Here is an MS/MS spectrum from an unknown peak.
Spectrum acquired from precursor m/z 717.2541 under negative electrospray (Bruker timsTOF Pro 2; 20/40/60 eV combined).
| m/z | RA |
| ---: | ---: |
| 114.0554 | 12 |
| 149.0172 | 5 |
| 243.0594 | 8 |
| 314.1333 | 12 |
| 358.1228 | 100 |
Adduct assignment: [2M-H]-
What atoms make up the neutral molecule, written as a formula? C18H21N3O3S
Molecule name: (2R)-1-[1-(1,3-benzothiazol-2-yl)piperidine-4-carbonyl]pyrrolidine-2-carboxylic acid
Any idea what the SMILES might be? c12ccccc1nc(N1CCC(C(=O)N3CCCC3C(=O)O)CC1)s2
